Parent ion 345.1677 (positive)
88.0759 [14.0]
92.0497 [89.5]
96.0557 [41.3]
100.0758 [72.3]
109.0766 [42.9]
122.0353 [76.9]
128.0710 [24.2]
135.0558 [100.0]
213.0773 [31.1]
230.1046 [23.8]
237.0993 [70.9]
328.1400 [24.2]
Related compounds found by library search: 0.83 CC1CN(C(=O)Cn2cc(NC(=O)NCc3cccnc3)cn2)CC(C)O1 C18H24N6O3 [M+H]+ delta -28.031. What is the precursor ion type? [M+H]+. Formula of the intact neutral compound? C16H20N6O3. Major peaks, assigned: 237.0993 C10H13N4O3+, 135.0558 C7H7N2O+, 122.0353 C5H4N3O+, 100.0758 C5H10NO+, 92.0497 C6H6N+. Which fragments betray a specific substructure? 100.0758 = methylene-morpholinium. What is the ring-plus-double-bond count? 10. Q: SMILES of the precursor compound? O=C(NCc1cccnc1)Nc1cnn(CC(=O)N2CCOCC2)c1. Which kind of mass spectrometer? Bruker timsTOF Pro 2. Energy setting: 40 eV. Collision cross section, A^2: 180.9.
